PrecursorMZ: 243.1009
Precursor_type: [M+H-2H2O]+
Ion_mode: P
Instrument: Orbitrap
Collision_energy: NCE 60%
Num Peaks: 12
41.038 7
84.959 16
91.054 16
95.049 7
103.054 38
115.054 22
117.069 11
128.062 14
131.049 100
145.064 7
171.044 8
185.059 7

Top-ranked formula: C15H18O5
Proper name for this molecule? Meranzin
Resolved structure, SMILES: COc1ccc2ccc(=O)oc2c1CC(O)C(C)(C)O
